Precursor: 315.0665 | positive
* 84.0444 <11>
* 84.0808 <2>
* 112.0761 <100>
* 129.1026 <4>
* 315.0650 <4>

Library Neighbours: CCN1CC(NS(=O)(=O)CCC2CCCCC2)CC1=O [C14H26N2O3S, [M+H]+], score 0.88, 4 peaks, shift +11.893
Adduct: [M+H]+
Candidate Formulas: C17H11FO5 (+0.5 ppm), C14H16Cl2N2O2 (+1.1 ppm), C12H15ClN4O2S (-3.8 ppm), C11H20Cl2N2O2S (-9.7 ppm); 80 CHNOPSFCl formulas within 10 ppm
Formula: C14H16Cl2N2O2
Precursor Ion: C14H17Cl2N2O2+
Smiles: CCN1CC(NC(=O)Cc2ccc(Cl)c(Cl)c2)CC1=O
Instrument: Bruker timsTOF Pro 2
Collision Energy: stepped 20/40/60 eV
Ccs: 175.5
